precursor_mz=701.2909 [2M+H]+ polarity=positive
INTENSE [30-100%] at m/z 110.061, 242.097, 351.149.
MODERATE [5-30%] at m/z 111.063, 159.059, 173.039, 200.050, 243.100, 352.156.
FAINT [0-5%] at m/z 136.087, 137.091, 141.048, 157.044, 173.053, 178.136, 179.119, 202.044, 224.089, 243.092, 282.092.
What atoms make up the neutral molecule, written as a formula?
C16H22N4O3S
Structure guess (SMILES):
Cc1ccc(OC2CCN(S(=O)(=O)c3cn(C(C)C)cn3)C2)cn1
Instrument:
Bruker timsTOF Pro 2
Collision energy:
60 eV
Collision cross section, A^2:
252.0
